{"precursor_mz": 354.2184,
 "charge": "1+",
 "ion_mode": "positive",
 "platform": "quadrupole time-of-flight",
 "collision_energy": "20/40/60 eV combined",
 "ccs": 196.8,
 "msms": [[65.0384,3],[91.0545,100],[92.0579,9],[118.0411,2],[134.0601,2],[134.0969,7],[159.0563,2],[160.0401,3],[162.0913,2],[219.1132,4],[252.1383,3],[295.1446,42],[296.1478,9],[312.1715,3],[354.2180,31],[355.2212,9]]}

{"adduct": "[M+H]+", "formula": "C21H27N3O2", "groups": "amide; urea; benzene ring", "smiles": "c1ccccc1CN(CC)C(=O)c1ccc(CNC(=O)NC(C)C)cc1"}
